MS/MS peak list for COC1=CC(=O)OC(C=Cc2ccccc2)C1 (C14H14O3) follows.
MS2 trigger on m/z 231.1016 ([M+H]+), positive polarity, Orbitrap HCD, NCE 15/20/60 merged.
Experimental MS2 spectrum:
213.0909/22 <C14H13O2+>
199.0751/20 <C13H11O2+>
185.0958/60 <C13H13O+>
181.0645/28 <C13H9O+>
169.0649/13 <C12H9O+>
155.0851/27 <C12H11+>
153.0696/44 <C12H9+>
152.0619/56 <C12H8+>
129.0696/20 <C10H9+>
128.0619/28 <C10H8+>
115.0539/100 <C9H7+>
91.0540/20 <C7H7+>
